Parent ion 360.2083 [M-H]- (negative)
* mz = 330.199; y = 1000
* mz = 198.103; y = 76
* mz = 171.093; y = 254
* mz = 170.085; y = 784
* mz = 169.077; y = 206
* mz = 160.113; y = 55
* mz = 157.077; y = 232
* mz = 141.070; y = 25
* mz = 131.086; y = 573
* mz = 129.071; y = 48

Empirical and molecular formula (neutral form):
C23H27N3O
What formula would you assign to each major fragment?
330.199 C22H24N3-, 170.085 C11H10N2-, 131.086 C10H11-
What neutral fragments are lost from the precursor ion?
CH2O (formaldehyde) to 330.199
Suggested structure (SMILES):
Cc1cccc(-c2[nH]ncc2CN2CCCC(CO)(c3ccccc3)C2)c1
MS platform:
Bruker timsTOF Pro 2
CE:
40 eV
Collision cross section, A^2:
190.4
